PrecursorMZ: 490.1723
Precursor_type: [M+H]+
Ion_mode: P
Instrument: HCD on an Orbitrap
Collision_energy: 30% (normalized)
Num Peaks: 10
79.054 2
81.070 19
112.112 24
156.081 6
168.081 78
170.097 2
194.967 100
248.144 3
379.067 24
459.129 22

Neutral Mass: 489.1642
Precursor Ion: C28H29ClN3OS+
Fragments: 459.129 C27H24ClN2OS+; 379.067 C21H16ClN2OS+; 194.967 C9H4ClOS+; 168.081 C12H10N+; 156.081 C11H10N+; 112.112 C7H14N+; 81.070 C6H9+
Neutral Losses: CH5N (methylamine) to 459.129
Formula: C28H28ClN3OS
Rdbe: 16
Class: Organoheterocyclic compounds > Pyridines and derivatives > Phenylpyridines
Groups: amide, secondary amine, benzene ring, pyridine, thiophene, aryl chloride
Smiles: CNC1CCC(N(Cc2cccc(-c3ccncc3)c2)C(=O)c2sc3ccccc3c2Cl)CC1
